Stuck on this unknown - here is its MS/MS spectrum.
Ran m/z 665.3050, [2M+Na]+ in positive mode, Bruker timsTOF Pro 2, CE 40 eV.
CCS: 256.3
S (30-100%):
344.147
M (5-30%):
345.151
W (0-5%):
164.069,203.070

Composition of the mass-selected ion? C34H46N2NaO10+. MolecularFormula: C17H23NO5. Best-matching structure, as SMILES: Cc1cc(C(=O)N2CC(OC)CC2CC(=O)O)cc(C)c1OC. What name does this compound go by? 2-[4-methoxy-1-(4-methoxy-3,5-dimethylbenzoyl)pyrrolidin-2-yl]acetic acid.
